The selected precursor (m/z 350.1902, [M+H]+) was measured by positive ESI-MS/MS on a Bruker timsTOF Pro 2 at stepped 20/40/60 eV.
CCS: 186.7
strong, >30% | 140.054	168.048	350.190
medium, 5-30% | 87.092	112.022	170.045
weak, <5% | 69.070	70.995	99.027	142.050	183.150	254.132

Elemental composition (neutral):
C18H27N3O2S
Canonical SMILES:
Cc1nc(CCCC(=O)N2CCN(C(=O)C3CCCC3)CC2)cs1
